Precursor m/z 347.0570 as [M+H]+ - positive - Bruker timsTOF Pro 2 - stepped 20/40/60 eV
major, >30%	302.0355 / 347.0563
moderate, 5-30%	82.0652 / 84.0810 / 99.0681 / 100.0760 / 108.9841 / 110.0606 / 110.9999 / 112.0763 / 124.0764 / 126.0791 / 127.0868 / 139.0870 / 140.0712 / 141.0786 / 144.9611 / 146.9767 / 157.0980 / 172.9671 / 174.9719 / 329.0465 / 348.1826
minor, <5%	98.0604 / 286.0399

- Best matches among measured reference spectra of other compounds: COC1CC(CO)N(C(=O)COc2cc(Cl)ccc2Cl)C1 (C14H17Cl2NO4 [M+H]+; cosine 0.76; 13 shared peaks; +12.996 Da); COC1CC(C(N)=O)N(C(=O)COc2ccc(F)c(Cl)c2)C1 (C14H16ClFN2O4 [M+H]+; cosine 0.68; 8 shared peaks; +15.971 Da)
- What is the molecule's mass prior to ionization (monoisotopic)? 346.0487
- Formulas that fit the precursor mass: C14H16Cl2N2O4 (+2.9 ppm), C11H12FN4O6P (+5.4 ppm), C10H14N6O4S2 (-6.0 ppm), C8H14F4O10 (-7.5 ppm); 124 CHNOPSFCl formulas within 10 ppm
- Best-fit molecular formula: C14H16Cl2N2O4
- What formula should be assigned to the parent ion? C14H17Cl2N2O4+
- Which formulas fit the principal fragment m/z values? 302.0355 C13H14Cl2NO3+; 174.9719 C7H5Cl2O+; 144.9611 C6H3Cl2+; 141.0786 C7H11NO2+; 127.0868 C6H11N2O+; 124.0764 C7H10NO+; 112.0763 C6H10NO+; 100.0760 C5H10NO+
- How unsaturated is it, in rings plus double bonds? 7
- Canonical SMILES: NC(=O)C1(O)CCCN(C(=O)COc2ccc(Cl)c(Cl)c2)C1
